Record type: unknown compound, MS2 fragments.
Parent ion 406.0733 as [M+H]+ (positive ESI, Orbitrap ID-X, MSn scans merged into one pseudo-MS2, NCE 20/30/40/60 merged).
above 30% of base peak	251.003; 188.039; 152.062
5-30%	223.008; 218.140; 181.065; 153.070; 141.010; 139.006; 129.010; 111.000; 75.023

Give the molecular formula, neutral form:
C19H17Cl2N3O3
Which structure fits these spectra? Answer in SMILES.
CC1COC(Cn2cncn2)(c2ccc(Oc3ccc(Cl)cc3)cc2Cl)O1
What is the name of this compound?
Difenoconazole
